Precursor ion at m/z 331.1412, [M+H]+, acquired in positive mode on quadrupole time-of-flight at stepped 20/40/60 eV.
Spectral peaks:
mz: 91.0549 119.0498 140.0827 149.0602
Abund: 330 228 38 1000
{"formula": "C16H18N4O4", "smiles": "CC(NC(=O)NCc1nc(C2CC2)no1)c1ccc2c(c1)OCO2"}
